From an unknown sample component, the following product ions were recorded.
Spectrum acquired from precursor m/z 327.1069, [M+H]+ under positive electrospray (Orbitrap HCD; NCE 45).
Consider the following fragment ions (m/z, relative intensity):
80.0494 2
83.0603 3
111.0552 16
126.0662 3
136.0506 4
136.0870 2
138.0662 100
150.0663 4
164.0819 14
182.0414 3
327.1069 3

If [M+H]+ is correct, the neutral compound is 327.1069 - 1.0073 = 326.0996 Da.
Taking C14H13F3N4O2 from the 30 candidates at 5 ppm (+1.7 ppm error, RDBE 9).
Annotated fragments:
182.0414 C9H6F2NO+, loss of C5H8FN3O
164.0819 C8H10N3O+, loss of C6H4F3NO
150.0663 C7H8N3O+, loss of C7H6F3NO
138.0662 C6H8N3O+, loss of C8H6F3NO
136.0506 C6H6N3O+, loss of C8H8F3NO
111.0552 C5H7N2O+, loss of C9H7F3N2O
Answer: C14H13F3N4O2, Cn1ccnc(N2CC(Oc3ccnc(C(F)(F)F)c3)C2)c1=O
